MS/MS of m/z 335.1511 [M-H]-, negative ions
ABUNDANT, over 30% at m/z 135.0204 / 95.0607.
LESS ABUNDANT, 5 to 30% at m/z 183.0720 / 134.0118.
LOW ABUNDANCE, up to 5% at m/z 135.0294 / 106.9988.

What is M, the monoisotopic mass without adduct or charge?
336.1586
Chemical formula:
C19H20N4O2
The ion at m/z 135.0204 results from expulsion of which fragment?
C13H16N2
Canonical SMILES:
Cc1cc(C)n(Cc2ccc(C(=O)Nc3ccc(=O)n(C)c3)cc2)n1
Exam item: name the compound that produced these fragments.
4-[(3,5-dimethyl-1H-pyrazol-1-yl)methyl]-N-(1-methyl-6-oxo-1,6-dihydropyridin-3-yl)benzamide
Instrument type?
Bruker timsTOF Pro 2
Which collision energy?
60 eV
CCS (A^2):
215.6
